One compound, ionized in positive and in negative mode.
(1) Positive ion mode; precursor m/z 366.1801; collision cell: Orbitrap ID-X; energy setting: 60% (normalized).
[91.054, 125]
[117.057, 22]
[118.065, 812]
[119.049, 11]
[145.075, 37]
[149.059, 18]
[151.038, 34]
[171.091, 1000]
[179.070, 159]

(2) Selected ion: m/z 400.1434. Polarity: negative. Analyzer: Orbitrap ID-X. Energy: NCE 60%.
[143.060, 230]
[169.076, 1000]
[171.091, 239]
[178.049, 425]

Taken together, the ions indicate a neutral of 365.1728 from 366.1801 as [M+H]+; 365.1740 from 400.1434 as [M+Cl]-.
Question: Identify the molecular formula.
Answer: C21H23N3O3
Question: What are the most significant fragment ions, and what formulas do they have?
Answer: from the [M+H]+ precursor, 179.070 C10H11O3+; 171.091 C11H11N2+; 145.075 C9H9N2+; 118.065 C8H8N+; 91.054 C7H7+
Question: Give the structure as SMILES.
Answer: COC(=O)c1cc(CNC(C)c2ncc(-c3ccccc3)[nH]2)ccc1OC
